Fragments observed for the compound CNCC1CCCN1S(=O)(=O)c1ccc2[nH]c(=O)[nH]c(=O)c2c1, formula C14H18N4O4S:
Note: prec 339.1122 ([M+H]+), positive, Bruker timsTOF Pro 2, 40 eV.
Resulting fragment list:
70.0657; I=0.06 | 82.0654; I=0.04 | 84.0811; I=0.39 | 98.0970; I=0.11 | 106.0298; I=0.08 | 134.0246; I=0.10 | 161.0353; I=1.00 | 177.0302; I=0.38 | 224.9971; I=0.68
